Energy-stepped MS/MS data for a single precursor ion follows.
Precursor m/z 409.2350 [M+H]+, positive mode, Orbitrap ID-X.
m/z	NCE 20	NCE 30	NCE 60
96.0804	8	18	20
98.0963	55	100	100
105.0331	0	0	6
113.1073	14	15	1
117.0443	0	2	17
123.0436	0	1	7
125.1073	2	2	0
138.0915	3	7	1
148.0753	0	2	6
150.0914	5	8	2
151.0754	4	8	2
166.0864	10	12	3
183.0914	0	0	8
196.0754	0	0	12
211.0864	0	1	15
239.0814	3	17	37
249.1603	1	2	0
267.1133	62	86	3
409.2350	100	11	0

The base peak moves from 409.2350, C22H29N6O2+, at the lowest energy to 98.0963, C6H12N+, at the highest.
Q: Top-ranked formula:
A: C22H28N6O2
Q: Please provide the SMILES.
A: CCOc1cc(CNCC2CCNCC2)ccc1Oc1nnnn1-c1ccccc1
